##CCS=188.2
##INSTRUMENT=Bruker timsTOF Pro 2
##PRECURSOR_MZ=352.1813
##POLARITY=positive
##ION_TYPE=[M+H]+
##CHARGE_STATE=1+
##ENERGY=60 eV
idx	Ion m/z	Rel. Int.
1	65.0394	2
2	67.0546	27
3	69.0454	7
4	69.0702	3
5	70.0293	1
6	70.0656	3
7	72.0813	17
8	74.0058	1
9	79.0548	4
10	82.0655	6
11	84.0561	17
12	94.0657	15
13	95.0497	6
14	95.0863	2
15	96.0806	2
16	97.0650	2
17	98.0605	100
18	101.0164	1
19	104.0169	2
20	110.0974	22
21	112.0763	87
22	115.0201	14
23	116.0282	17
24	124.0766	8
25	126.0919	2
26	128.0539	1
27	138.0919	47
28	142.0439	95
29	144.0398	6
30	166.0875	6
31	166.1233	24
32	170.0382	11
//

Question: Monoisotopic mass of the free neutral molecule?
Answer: 351.1729
Question: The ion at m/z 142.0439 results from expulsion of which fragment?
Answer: C11H18N2O2
Question: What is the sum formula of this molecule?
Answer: C16H25N5O2S
Question: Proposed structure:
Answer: CC(Sc1nncn1C)C(=O)NC1CCC(C(=O)N2CCCC2)C1
Question: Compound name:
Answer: 2-[(4-methyl-4H-1,2,4-triazol-3-yl)sulfanyl]-N-[(1S,3R)-3-(pyrrolidine-1-carbonyl)cyclopentyl]propanamide
